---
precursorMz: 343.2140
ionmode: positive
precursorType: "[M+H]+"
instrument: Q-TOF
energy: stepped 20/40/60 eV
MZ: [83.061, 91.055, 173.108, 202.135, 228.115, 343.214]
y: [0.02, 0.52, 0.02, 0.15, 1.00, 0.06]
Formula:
C19H26N4O2
Which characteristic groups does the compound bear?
alcohol, urea, benzene ring, imidazole
Proposed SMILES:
O=C(NCCc1nccn1Cc1ccccc1)NC1(CO)CCCC1
